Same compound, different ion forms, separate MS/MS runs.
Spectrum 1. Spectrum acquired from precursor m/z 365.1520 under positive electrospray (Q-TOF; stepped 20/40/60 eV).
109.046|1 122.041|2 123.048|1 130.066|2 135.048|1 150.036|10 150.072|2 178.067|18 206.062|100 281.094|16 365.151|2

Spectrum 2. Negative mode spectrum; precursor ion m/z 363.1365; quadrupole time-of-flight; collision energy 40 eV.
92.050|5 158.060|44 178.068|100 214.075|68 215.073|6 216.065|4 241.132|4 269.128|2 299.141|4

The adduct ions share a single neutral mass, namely 364.1447 from 365.1520 as [M+H]+, 364.1438 from 363.1365 as [M-H]-.
Formula: C18H21FN2O5
Fragments: from the [M+H]+ precursor, 281.094 C13H14FN2O4+; 206.062 C11H9FNO2+; 178.067 C10H9FNO+; 150.036 C8H5FNO+
Smiles: O=C(O)CN(C(=O)c1cc(N2CCCC2=O)ccc1F)C1CCOCC1
